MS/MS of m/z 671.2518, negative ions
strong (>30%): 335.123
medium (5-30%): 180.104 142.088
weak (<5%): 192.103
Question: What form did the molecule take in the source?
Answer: [2M-H]-
Question: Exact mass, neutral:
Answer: 336.1297
Question: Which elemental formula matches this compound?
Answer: C14H19F3N2O4
Question: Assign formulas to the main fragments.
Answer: 335.123 C14H18F3N2O4-; 142.088 C7H12NO2-
Question: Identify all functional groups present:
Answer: carboxylic acid; amide; lactam; trifluoromethyl
Question: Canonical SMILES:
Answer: C1C(=O)N(CC(F)(F)F)CC1C(=O)NC1(C(=O)O)CCCCC1
Question: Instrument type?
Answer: Bruker timsTOF Pro 2
Question: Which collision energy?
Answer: stepped 20/40/60 eV
Question: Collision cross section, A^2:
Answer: 249.7
